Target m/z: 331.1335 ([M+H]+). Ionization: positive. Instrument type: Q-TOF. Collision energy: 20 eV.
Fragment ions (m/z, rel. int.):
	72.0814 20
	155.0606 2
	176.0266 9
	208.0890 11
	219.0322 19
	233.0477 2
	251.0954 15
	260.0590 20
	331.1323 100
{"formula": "C17H19ClN4O", "name": "5-{[2-(2-chlorophenyl)-2-(pyrrolidin-1-yl)ethyl]amino}-2-methyl-1,3-oxazole-4-carbonitrile", "smiles": "c1(Cl)ccccc1C(CNc1oc(C)nc1C#N)N1CCCC1"}
